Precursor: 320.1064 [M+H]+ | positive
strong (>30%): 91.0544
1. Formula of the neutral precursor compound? C15H17N3O3S
2. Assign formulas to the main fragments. 91.0544 C7H7+
3. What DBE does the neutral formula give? 9
4. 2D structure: O=C(CN1C(=O)NC2(CCSC2)C1=O)NCc1ccccc1
5. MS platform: Orbitrap ID-X
6. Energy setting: 30% (normalized)
